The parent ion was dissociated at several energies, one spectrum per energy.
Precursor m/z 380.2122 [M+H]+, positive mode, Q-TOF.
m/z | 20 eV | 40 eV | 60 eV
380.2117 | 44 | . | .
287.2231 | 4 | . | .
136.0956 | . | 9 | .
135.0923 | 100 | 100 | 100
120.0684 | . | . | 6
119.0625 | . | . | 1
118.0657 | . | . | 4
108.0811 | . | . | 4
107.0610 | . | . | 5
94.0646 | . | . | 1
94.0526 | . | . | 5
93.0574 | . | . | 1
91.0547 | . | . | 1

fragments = 135.0923 C8H11N2+
formula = C18H29N5O2S
smiles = Cc1nn(CC(C)C)c(C)c1S(=O)(=O)N(C)Cc1cn2c(n1)CCCC2
